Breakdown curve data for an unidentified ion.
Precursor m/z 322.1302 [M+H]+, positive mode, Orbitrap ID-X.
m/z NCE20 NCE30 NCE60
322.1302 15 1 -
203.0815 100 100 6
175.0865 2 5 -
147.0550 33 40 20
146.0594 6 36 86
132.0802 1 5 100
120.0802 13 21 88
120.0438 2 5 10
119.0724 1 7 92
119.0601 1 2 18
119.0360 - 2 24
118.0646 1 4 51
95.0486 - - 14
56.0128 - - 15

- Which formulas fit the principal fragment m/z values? 146.0594 C9H8NO+, 132.0802 C9H10N+, 120.0802 C8H10N+, 119.0724 C8H9N+, 118.0646 C8H8N+, 56.0128 C2H2NO+
- Give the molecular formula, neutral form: C17H15N5O2
- Top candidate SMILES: O=C(Cn1nnn(-c2ccccc2)c1=O)N1CCc2ccccc21
